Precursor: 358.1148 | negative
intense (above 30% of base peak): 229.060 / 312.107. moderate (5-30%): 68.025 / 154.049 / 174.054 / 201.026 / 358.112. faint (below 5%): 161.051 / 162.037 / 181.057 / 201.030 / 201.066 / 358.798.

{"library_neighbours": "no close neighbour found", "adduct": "[M+HCOO]-", "candidate_formulas": "C14H23Cl2F2N (-3.1 ppm), C8H20FN7OS2 (+3.6 ppm), C13H14F3N5O (+5.0 ppm), C15H20FNO3S (+5.8 ppm); 37 CHNOPSFCl formulas within 10 ppm", "formula": "C13H14F3N5O", "rdbe": "8", "name": "3-[(1H-1,2,3-triazol-1-yl)methyl]-1-[5-(trifluoromethyl)pyridin-2-yl]pyrrolidin-3-ol", "smiles": "OC1(Cn2ccnn2)CCN(c2ccc(C(F)(F)F)cn2)C1", "instrument": "Bruker timsTOF Pro 2", "collision_energy": "stepped 20/40/60 eV", "ccs": "188.6"}
